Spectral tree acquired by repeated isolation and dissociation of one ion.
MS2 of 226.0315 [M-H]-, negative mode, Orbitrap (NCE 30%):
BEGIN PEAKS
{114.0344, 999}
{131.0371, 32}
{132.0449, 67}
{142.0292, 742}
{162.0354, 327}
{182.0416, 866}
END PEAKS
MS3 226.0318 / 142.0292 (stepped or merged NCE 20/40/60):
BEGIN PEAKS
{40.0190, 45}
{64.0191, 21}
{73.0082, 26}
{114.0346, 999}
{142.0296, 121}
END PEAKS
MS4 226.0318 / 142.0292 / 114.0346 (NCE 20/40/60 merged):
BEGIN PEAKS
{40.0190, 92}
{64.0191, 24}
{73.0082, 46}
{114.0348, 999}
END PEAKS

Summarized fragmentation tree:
C10H6F2NO3-, minus CH2F2O2 gives C9H4NO-, minus CO gives C8H4N-
Q: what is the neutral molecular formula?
C10H7F2NO3
Resolved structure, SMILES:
O=C(O)c1cc2c(OC(F)F)cccc2[nH]1
